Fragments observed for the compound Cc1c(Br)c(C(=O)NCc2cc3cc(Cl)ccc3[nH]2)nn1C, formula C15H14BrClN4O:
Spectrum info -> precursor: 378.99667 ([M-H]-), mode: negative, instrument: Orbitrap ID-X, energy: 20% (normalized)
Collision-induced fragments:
mz,intensity,formula
378.99576,100,C15H13BrClN4O-
215.97669,6,
205.01625,55,
180.02127,6,
78.91827,6,Br-
41.99799,15,CNO-
